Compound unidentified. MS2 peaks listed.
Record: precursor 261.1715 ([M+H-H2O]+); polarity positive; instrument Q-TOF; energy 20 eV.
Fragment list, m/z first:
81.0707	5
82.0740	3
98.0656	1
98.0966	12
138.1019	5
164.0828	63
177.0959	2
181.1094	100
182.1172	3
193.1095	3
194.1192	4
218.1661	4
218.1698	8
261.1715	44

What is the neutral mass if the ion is [M+H-H2O]+? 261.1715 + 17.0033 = 278.1748 Da.
At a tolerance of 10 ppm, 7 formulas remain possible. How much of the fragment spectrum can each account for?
C14H22N4O2 +1.8 ppm, 87%
C11H23FN4O3 -2.3 ppm, 7%
C14H30OS2 +3.5 ppm, 48%
C12H27N2O3P -4.1 ppm, 7%
Under C14H22N4O2, m/z 164.0828 reads as C8H10N3O+; under C14H30OS2 it has no valid formula.
Chosen: C14H22N4O2. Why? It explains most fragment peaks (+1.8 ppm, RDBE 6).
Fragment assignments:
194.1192 C9H14N4O+, loss of C5H7
193.1095 C9H13N4O+, loss of C5H8
181.1094 C8H13N4O+, loss of C6H8
164.0828 C8H10N3O+, loss of C6H11N
138.1019 C7H12N3+, loss of C7H9NO
98.0966 C6H12N+, loss of C8H9N3O
81.0707 C6H9+, loss of C8H12N4O
Fragment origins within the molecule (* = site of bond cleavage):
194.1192 *CNC(=O)Nc1cc(C2CC2)n(C)n1
193.1095 *CNC(=O)Nc1cc(C2CC2)n(C)n1
181.1094 *NC(=O)Nc1cc(C2CC2)n(C)n1
164.0828 *C(=O)Nc1cc(C2CC2)n(C)n1
This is 3-(5-cyclopropyl-1-methyl-1H-pyrazol-3-yl)-1-{[(1S,2R)-2-hydroxycyclopentyl]methyl}urea (C14H22N4O2): C1CC(O)C(CNC(=O)Nc2cc(C3CC3)n(C)n2)C1
